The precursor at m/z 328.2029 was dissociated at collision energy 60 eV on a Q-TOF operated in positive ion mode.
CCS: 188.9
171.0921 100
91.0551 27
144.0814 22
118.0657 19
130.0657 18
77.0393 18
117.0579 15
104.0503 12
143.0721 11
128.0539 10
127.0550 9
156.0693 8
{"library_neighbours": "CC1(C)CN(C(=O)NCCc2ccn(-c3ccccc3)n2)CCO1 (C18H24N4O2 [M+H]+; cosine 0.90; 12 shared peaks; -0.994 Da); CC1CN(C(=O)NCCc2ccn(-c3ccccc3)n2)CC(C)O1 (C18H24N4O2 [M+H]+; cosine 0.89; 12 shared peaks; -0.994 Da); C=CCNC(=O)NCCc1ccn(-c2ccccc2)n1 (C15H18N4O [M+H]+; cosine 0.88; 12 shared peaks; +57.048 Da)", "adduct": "[M+H]+", "neutral_mass": "327.1947", "formula": "C19H25N3O2", "fragments": "171.0921 C11H11N2+, 156.0693 C10H8N2+, 77.0393 C6H5+", "diagnostic_ions": "77.0393 = phenyl", "smiles": "O=C(COC1CCCCC1)NCCc1ccn(-c2ccccc2)n1"}
